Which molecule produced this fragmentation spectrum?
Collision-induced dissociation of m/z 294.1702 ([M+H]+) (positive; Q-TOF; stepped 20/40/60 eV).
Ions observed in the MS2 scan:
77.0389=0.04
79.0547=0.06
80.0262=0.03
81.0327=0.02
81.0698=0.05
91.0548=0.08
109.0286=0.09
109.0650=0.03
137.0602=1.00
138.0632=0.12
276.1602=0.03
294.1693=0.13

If [M+H]+ is correct, the neutral compound is 294.1702 - 1.0073 = 293.1629 Da.
Accurate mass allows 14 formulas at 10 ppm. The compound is C16H23NO4 (+0.7 ppm, 6 rings plus double bonds).
With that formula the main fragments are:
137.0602 C8H9O2+, loss of C8H15NO2
109.0286 C6H5O2+, loss of C10H19NO2
91.0548 C7H7+, loss of C9H17NO4
81.0698 C6H9+, loss of C10H15NO4
79.0547 C6H7+, loss of C10H17NO4
On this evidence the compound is N-[(1R,3R)-3-hydroxy-7-oxaspiro[3.5]nonan-1-yl]-2-propylfuran-3-carboxamide (C16H23NO4), SMILES CCCc1occc1C(=O)NC1CC(O)C12CCOCC2.
